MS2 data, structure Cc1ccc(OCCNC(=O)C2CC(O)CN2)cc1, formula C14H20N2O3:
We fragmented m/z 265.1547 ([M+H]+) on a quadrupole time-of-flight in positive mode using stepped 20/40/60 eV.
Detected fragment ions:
68.0504 9 C4H6N+
86.0607 100 C4H8NO+
152.1077 25 C9H14NO+
265.1559 27 C14H21N2O3+
